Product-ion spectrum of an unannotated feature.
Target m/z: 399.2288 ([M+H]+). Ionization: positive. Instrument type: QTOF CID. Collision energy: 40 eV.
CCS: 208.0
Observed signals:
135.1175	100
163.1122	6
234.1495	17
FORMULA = C23H30N2O4
NAME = methyl 3-{3-[(adamantan-1-yl)formamido]propanamido}-4-methylbenzoate
SMILES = COC(=O)c1ccc(C)c(NC(=O)CCNC(=O)C23CC4CC(CC(C4)C2)C3)c1
